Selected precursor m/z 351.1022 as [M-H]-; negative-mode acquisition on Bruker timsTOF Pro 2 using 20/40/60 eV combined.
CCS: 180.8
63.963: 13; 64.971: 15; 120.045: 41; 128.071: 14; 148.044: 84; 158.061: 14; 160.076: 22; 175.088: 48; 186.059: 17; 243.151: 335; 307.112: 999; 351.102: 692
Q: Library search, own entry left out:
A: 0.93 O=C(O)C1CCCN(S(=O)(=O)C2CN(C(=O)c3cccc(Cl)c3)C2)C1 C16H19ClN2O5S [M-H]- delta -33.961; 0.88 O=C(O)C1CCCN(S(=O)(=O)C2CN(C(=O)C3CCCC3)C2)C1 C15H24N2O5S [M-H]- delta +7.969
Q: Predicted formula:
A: C16H20N2O5S
Q: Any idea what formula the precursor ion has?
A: C16H19N2O5S-
Q: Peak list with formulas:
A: 307.112 C15H19N2O3S-, 148.044 C5H10NO2S-, 120.045 C7H6NO-
Q: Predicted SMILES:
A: O=C(O)C1CCCN(S(=O)(=O)C2CN(C(=O)c3ccccc3)C2)C1
Q: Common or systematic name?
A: 1-[(1-benzoylazetidin-3-yl)sulfonyl]piperidine-3-carboxylic acid
